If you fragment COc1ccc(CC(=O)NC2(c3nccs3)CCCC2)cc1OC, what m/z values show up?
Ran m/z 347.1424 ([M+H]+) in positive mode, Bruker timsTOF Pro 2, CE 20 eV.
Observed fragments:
peak 152.053 100
peak 347.143 18
peak 196.097 6
peak 151.076 5
peak 154.049 5
CCS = 181.1
